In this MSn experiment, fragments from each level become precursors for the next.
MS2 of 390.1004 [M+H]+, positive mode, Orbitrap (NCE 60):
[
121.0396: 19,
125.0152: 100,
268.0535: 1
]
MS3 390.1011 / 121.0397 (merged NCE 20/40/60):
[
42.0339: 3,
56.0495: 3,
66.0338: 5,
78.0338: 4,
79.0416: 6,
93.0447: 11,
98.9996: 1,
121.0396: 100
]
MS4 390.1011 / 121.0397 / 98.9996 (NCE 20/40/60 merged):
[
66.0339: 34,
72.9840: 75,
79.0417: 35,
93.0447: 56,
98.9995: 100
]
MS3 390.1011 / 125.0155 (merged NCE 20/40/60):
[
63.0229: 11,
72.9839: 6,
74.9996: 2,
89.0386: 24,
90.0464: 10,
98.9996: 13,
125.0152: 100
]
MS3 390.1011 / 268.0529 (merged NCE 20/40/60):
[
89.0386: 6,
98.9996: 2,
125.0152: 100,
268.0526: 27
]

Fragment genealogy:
C22H17ClN3O2+, minus C16H12ClNO gives C6H5N2O+
C22H17ClN3O2+, minus C15H11N3O2 gives C7H6Cl+
C22H17ClN3O2+, minus C6H6N2O gives C16H11ClNO+
Formula: C22H16ClN3O2
Name: Indibulin
Smiles: C(c1ccc(Cl)cc1)n1cc(C(=O)C(=O)Nc2ccncc2)c2ccccc21
